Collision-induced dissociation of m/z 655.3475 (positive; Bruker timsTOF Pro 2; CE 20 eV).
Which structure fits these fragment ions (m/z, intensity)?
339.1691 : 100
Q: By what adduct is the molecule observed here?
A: [2M+Na]+
Q: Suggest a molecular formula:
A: C18H24N2O3
